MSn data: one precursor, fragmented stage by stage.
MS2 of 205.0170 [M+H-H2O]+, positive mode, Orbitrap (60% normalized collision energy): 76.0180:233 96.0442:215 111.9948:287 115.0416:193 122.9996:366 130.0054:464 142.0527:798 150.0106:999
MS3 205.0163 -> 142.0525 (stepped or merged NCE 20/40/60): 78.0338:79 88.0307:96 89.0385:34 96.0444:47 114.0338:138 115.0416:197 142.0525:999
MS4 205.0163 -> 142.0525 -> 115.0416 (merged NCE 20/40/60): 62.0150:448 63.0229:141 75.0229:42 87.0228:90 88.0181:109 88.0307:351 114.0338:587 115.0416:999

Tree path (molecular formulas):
C10H6ClN2O+ -(CClO)-> C9H6N2+ -(CHN)-> C8H5N+
1. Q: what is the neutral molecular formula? C10H7ClN2O2
2. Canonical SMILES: c1(Cl)cccnc1-n1cccc1C(=O)O
3. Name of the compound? 1-(3-chloropyridin-2-yl)-1H-pyrrole-2-carboxylic acid
